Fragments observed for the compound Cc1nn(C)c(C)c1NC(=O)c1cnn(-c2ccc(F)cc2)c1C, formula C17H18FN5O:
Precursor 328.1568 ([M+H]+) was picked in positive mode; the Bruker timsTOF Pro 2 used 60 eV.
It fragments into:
S (above 30% of base peak): 95.030 134.041 136.056 148.056 203.062. M (5-30%): 101.039 107.030 109.076 121.045 128.050 146.046 147.042 151.067 160.044 163.039 174.059 175.067 176.051 177.048.
CCS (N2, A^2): 187.6
